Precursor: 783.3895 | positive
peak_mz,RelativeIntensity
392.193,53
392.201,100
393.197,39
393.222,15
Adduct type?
[2M+H]+
Neutral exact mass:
391.1896
So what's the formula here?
C23H25N3O3
In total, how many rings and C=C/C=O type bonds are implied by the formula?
13
Which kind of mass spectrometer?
Bruker timsTOF Pro 2
CE:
20 eV
Collision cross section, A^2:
288.6
